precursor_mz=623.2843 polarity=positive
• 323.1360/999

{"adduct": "[2M+Na]+", "formula": "C17H20N2O3", "instrument": "Bruker timsTOF Pro 2", "collision_energy": "20 eV", "ccs": "244.5"}
